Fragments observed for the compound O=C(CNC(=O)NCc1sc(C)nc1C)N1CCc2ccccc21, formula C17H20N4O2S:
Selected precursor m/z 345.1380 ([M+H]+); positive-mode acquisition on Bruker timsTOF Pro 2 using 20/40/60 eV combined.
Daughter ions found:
M/Z	Relative intensity	annotation
85.0108	14
114.0373	10	C5H8NS+
118.0649	2	C8H8N+
119.0728	3	C8H9N+
120.0811	48	C8H10N+
126.0377	100	C6H8NS+
128.0332	5
132.0811	3	C9H10N+
146.0602	4	C9H8NO+
169.0436	25	C7H9N2OS+
177.1032	36	C10H13N2O+
203.0823	12	C11H11N2O2+
220.1096	2	C11H14N3O2+
226.0653	8
